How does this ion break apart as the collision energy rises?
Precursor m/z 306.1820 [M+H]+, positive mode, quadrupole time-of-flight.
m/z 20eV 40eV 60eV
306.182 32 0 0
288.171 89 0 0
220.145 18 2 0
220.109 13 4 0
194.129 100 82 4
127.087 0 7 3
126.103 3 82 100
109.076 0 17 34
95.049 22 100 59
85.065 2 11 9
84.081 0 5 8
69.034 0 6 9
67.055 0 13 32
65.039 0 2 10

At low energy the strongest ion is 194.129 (C10H16N3O+), but at high energy 126.103 (C6H12N3+) outgrows it.
1. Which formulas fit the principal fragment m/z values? 288.171 C16H22N3O2+, 220.145 C12H18N3O+, 220.109 C11H14N3O2+, 194.129 C10H16N3O+, 126.103 C6H12N3+, 109.076 C6H9N2+, 95.049 C6H7O+, 85.065 C5H9O+
2. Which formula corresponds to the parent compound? C16H23N3O3
3. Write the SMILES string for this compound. O=C(N1CCCC(c2noc(C3CC3)n2)C1)C1(O)CCCC1
